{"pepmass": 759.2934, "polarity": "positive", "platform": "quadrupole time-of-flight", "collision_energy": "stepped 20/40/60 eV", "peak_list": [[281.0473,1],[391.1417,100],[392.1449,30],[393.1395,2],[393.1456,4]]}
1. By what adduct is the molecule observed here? [2M+Na]+
2. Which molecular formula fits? C16H24N4O4S
